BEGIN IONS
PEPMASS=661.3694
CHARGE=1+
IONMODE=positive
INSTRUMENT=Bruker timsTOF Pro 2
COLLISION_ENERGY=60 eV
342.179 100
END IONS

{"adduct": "[2M+Na]+", "neutral_mass": "319.1896", "formula": "C17H25N3O3", "precursor_ion": "C34H50N6NaO6+", "rdbe": "7"}
